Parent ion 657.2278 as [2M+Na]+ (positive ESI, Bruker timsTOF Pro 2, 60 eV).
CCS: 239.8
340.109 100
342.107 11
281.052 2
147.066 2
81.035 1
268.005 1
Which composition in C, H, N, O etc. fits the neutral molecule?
C16H19N3O2S
Write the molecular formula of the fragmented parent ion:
C32H38N6NaO4S2+
Major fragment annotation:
340.109 C16H19N3NaO2S+
Identify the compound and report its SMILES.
O=C(CSCc1ccn(-c2ccccc2)n1)N1CCOCC1
